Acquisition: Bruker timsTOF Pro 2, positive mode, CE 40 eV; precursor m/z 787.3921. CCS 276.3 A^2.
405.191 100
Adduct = [2M+Na]+
Formula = C21H26N4O3
